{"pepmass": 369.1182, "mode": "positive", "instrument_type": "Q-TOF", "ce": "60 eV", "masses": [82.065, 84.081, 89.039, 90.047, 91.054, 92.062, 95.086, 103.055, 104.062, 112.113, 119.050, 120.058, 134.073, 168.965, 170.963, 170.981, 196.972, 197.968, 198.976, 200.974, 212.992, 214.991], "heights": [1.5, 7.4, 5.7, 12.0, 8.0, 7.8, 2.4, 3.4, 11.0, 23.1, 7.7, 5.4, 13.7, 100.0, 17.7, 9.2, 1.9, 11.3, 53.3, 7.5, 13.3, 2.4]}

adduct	[M+H]+
fragments	212.992 C9H10BrO+; 198.976 C8H8BrO+; 168.965 C7H6Br+; 134.073 C9H10O+; 112.113 C7H14N+
formula	C17H25BrN2O2
rdbe	6
groups	amide; methoxy; primary amine; benzene ring; piperidine; aryl bromide
smiles	COc1ccc(Br)cc1CCC(=O)N1CCCC(C(C)N)C1
